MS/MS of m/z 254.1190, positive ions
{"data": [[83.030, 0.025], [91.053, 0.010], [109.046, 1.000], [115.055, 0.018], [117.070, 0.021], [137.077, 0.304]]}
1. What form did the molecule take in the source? [M+H]+
2. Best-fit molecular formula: C13H16FNO3
3. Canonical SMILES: CC(NC(=O)C(C)(C)c1ccccc1F)C(=O)O
4. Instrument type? Bruker timsTOF Pro 2
5. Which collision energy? 40 eV
6. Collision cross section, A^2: 152.6
